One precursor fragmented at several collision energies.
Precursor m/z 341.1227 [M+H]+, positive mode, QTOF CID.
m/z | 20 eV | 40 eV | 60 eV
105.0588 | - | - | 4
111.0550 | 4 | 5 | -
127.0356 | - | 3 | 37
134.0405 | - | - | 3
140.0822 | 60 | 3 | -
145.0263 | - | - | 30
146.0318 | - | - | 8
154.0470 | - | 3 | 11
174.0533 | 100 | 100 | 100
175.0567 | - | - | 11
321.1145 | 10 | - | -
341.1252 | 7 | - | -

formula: C15H15F3N4O2
smiles: O=C(CNc1cccc(C(F)(F)F)c1)NCc1nc(C2CC2)no1
